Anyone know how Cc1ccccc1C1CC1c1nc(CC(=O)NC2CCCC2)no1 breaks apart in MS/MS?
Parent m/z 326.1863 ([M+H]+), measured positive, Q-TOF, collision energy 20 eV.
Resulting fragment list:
- Strong (>30%): 159.0808	241.0977 [C14H13N2O2+]	258.1243 [C14H16N3O2+]	326.1871 [C19H24N3O2+]
- Medium (5-30%): 213.1030 [C13H13N2O+]	215.1184 [C13H15N2O+]	240.1136 [C14H14N3O+]
- Weak (<5%): 86.0972 [C5H12N+]	100.0511 [C3H6N3O+]	123.0559 [C6H7N2O+]	131.0859 [C10H11+]
